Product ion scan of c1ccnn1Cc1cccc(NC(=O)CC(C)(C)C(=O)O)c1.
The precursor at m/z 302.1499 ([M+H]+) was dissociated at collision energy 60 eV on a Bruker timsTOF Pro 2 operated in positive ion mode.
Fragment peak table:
77.039: 0.59 (C6H5+); 79.054: 0.33 (C6H7+); 104.050: 0.25 (C7H6N+); 106.066: 0.76 (C7H8N+); 130.066: 0.20 (C9H8N+); 131.073: 0.40 (C9H9N+); 132.045: 1.00 (C8H6NO+); 145.089: 0.15 (C10H11N+)
Collision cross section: 169.0
